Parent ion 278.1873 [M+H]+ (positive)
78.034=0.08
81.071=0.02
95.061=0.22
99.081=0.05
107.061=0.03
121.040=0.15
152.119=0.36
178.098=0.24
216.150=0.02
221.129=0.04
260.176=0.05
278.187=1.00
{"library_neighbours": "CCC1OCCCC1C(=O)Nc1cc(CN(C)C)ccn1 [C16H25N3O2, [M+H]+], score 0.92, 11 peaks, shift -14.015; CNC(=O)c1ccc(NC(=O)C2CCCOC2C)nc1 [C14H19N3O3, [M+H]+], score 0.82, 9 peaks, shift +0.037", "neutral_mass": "277.1790", "candidate_formulas": "C12H24FN3O3 (-0.5 ppm), C8H23N9S (+1.1 ppm), C15H23N3O2 (+3.6 ppm), C8H20FN9O (+9.2 ppm); 9 CHNOPSFCl formulas within 10 ppm", "formula": "C15H23N3O2", "fragments": "178.098 C9H12N3O+, 152.119 C8H14N3+, 95.061 C5H7N2+", "smiles": "CC1OCCCC1C(=O)Nc1cc(CN(C)C)ccn1", "name": "N-{4-[(dimethylamino)methyl]pyridin-2-yl}-2-methyloxane-3-carboxamide", "instrument": "Bruker timsTOF Pro 2", "collision_energy": "stepped 20/40/60 eV"}
